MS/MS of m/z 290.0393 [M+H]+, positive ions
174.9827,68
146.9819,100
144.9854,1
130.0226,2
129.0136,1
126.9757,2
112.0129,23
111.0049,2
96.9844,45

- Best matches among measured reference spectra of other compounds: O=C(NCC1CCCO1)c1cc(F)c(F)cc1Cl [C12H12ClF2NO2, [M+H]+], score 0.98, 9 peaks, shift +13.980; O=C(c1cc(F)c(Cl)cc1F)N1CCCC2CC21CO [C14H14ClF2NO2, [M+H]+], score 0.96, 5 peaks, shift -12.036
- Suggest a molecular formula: C12H10ClF2NO3
- Ion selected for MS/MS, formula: C12H11ClF2NO3+
- Report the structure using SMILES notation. O=C(O)C1CCN(C(=O)c2cc(F)c(F)cc2Cl)C1
- MS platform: Bruker timsTOF Pro 2
- Collision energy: 60 eV
- CCS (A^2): 155.9
